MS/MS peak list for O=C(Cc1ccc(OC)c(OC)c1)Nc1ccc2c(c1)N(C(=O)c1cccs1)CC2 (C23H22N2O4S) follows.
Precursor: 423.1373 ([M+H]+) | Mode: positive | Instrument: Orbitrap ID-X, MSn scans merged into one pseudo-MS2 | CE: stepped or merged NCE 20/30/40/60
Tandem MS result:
79.054 38 C6H7+
82.995 64 C4H3S+
89.038 46 C7H5+
105.033 50 C7H5O+
106.065 41 C7H8N+
107.049 145 C7H7O+
110.990 999 C5H3OS+
116.049 45 C8H6N+
133.076 157 C8H9N2+
135.044 31 C8H7O2+
143.060 65 C9H7N2+
151.075 410 C9H11O2+
161.071 317 C9H9N2O+
245.074 701 C13H13N2OS+
339.134 33 C19H19N2O4+
423.137 288 C23H23N2O4S+
